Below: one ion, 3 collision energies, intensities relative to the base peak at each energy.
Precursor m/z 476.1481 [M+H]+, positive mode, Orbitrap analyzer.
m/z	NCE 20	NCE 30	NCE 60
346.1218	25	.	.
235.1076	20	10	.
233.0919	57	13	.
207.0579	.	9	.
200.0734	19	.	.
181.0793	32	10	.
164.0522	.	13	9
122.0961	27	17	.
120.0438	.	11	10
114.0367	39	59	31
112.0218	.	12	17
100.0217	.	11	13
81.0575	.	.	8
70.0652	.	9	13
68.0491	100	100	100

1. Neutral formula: C22H25N3O7S
2. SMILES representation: CC(O)C1C(=O)N2C(C(=O)O)=C(SC3CNC(C(=O)Nc4cccc(C(=O)O)c4)C3)C(C)C12
3. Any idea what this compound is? Ertapenem
